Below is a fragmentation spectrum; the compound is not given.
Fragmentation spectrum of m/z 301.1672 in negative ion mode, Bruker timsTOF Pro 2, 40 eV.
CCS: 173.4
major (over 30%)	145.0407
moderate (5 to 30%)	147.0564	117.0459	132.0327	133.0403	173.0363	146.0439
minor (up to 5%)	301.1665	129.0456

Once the [M-H]- adduct is accounted for, M = 301.1672 + 1.0073 = 302.1745 Da.
Searched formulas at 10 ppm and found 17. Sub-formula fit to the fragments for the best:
C16H22N4O2 +0.7 ppm, 96%
C9H22N10S -1.6 ppm, 16%
C11H23ClN8 +3.5 ppm, 74%
C9H19FN10O +5.8 ppm, 35%
C12H18N10 +9.6 ppm, 12%
C16H22N4O2 was retained as the molecular formula: +0.7 ppm, RDBE 8, best fragment agreement.
Assign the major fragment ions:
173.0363 C9H5N2O2-, loss of C7H16N2
147.0564 C8H7N2O-, loss of C8H14N2O
145.0407 C8H5N2O-, loss of C8H16N2O
133.0403 C7H5N2O-, loss of C9H16N2O
132.0327 C7H4N2O-, loss of C9H17N2O
117.0459 C7H5N2-, loss of C9H16N2O2
Annotation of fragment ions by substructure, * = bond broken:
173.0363 *C(=O)Cn1c(=O)[nH]c2ccccc21
147.0564 *Cn1c(=O)[nH]c2ccccc21
145.0407 *Cn1c(=O)[nH]c2ccccc21
133.0403 *n1c(=O)[nH]c2ccccc21
Pretty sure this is CC1CCCN(C(=O)Cn2c(=O)[nH]c3ccccc32)C1CN - formula checks out as C16H22N4O2.
